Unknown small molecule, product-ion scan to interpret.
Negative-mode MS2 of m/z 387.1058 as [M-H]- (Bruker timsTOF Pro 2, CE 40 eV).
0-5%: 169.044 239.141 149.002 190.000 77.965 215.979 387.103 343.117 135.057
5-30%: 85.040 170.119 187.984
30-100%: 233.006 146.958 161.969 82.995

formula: C16H24N2O5S2
smiles: CC(NS(=O)(=O)c1cccs1)C(=O)NC1CCCCCCC1C(=O)O
name: 2-[2-(thiophene-2-sulfonamido)propanamido]cyclooctane-1-carboxylic acid
